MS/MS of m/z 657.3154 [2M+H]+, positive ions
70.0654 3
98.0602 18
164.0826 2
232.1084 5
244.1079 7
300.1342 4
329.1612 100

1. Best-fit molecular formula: C17H20N4O3
2. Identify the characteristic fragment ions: 70.0654 = pyrrolinium (proline/pyrrolidine immonium)
3. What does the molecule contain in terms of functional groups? amide, secondary amine, benzene ring, pyrrolidine
4. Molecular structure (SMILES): N(C(=O)C1CCNC1)c1ccc(OCc2noc(C3CC3)n2)cc1
5. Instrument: Bruker timsTOF Pro 2
6. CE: 20/40/60 eV combined
7. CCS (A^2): 264.0
